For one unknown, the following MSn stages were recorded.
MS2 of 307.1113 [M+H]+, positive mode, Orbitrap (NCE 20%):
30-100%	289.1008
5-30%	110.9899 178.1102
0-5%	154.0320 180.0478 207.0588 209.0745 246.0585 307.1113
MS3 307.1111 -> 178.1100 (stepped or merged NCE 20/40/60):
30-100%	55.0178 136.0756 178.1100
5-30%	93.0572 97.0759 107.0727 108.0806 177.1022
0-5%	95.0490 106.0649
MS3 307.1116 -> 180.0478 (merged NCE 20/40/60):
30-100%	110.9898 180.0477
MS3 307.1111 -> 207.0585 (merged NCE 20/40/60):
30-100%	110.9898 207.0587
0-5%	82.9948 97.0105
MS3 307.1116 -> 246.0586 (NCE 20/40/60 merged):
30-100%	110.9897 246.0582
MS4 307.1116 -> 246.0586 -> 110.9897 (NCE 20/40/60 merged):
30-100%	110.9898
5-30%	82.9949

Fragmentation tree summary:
C15H19N2O3S+ -(C5H5O2S)-> C10H14N2O+
C15H19N2O3S+ -(C6H9NO2)-> C9H10NOS+
C15H19N2O3S+ -(C5H8O2)-> C10H11N2OS+
C15H19N2O3S+ -(C2H7NO)-> C13H12NO2S+ -(C8H9NO)-> C5H3OS+
{"formula": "C15H18N2O3S", "smiles": "OC(CN1CCN(C(=O)c2cccs2)CC1)c1ccco1"}
